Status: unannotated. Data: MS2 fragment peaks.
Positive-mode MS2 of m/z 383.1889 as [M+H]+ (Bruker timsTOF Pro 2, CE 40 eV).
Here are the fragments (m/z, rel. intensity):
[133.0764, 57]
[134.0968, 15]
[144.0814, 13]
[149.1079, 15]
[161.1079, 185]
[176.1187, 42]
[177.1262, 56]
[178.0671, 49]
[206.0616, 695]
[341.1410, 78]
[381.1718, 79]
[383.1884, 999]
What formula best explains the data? C21H23FN4O2
Contained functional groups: amide; lactam; aniline nitrogen; benzene ring; pyridine; pyrrolidine; aryl fluoride
Report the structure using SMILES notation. O=C(NCc1ccnc(N2CCCC2)c1)c1cc(N2CCCC2=O)ccc1F
